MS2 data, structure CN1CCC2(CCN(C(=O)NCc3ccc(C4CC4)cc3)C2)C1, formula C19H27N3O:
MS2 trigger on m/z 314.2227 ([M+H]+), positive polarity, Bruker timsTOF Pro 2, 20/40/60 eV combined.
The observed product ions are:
ms2 <- data.frame(mz = c(91.0545, 115.0546, 116.0623, 128.0623, 129.0703, 131.0862, 167.1186, 182.1296, 314.2230),
  intensity = c(27, 8, 14, 2, 5, 100, 8, 4, 18))
